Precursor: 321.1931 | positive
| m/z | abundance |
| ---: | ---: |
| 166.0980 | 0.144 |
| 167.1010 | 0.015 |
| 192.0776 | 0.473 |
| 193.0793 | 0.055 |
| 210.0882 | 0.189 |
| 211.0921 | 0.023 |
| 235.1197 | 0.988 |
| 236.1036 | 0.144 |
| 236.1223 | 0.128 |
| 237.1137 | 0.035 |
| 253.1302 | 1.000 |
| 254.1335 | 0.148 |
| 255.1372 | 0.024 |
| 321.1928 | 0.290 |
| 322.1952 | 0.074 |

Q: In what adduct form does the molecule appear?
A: [M+H]+
Q: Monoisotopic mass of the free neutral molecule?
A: 320.1848
Q: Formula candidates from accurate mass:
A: C16H24N4O3 (+3.1 ppm), C16H32O2S2 (+4.5 ppm), C16H24F4N2 (-5.4 ppm), C13H28N4O3S (-7.5 ppm), C21H24N2O (-9.5 ppm); 19 CHNOPSFCl formulas within 10 ppm
Q: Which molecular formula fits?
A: C16H24N4O3
Q: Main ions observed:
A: 253.1302 C11H17N4O3+, 236.1036 C11H14N3O3+, 235.1197 C11H15N4O2+, 192.0776 C9H10N3O2+, 166.0980 C8H12N3O+
Q: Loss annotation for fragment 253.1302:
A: C5H8
Q: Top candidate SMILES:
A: Cn1cnc2c(c1=O)CCN(C(=O)NCCOC1CCCC1)C2
Q: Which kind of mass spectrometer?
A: Bruker timsTOF Pro 2
Q: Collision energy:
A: 20 eV
Q: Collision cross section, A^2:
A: 181.9
